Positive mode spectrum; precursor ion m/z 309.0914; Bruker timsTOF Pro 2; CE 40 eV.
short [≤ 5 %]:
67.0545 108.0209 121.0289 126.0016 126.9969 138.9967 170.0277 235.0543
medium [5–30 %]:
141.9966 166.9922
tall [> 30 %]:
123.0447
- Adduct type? [M+H]+
- Elemental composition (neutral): C14H16N2O4S
- Structure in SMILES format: CCOC(=O)c1csc(CNC(=O)c2ccc(CC)o2)n1
